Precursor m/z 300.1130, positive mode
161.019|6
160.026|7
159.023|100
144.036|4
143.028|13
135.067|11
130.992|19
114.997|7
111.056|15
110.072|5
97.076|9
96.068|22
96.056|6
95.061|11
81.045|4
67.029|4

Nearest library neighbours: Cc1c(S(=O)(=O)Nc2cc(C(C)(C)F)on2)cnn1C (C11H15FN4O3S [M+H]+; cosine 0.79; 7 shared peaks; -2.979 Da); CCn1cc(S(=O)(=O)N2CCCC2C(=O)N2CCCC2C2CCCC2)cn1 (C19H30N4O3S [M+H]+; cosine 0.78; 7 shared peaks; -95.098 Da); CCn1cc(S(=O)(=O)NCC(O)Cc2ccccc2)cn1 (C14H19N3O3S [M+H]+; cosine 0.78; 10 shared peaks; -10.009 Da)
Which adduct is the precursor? [M+H]+
Exact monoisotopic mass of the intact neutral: 299.1052
What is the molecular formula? C11H17N5O3S
Give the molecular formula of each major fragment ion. 159.023 C5H7N2O2S+, 130.992 C3H3N2O2S+, 96.068 C5H8N2+
What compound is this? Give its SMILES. CCn1cc(S(=O)(=O)Nc2noc(C(C)(C)C)n2)cn1
What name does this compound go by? N-(5-tert-butyl-1,2,4-oxadiazol-3-yl)-1-ethyl-1H-pyrazole-4-sulfonamide
MS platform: Bruker timsTOF Pro 2
Collision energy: 40 eV
Collision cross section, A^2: 170.2
